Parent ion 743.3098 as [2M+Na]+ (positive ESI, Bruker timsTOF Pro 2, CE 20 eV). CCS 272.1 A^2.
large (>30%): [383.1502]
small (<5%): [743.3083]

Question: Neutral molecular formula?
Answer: C18H21FN4O3
